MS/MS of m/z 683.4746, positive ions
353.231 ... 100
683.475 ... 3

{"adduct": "[2M+Na]+", "neutral_mass": "330.2420", "formula": "C19H30N4O", "precursor_ion": "C38H60N8NaO2+", "rdbe": "7", "instrument": "Bruker timsTOF Pro 2", "collision_energy": "20 eV", "ccs": "277.6"}
